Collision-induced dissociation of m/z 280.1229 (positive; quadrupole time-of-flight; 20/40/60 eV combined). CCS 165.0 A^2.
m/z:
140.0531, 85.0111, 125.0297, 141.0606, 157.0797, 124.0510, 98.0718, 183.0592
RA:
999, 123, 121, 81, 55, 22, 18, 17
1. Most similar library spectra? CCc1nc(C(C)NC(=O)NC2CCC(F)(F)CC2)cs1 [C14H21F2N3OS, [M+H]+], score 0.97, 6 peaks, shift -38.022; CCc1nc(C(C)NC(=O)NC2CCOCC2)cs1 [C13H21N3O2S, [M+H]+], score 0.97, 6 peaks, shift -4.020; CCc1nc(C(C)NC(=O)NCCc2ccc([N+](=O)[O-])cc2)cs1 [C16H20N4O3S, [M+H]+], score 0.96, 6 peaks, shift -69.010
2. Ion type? [M+H]+
3. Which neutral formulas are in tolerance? C12H17N5OS (+0.9 ppm), C11H21NO5S (+5.7 ppm), C8H17N5O6 (-8.1 ppm), C12H14FN5O2 (+8.9 ppm); 20 CHNOPSFCl formulas within 10 ppm
4. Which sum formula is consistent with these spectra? C12H17N5OS
5. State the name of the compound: 3-[1-(2-ethyl-1,3-thiazol-4-yl)ethyl]-1-(1-methyl-1H-pyrazol-4-yl)urea
6. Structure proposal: CCc1nc(C(C)NC(=O)Nc2cnn(C)c2)cs1
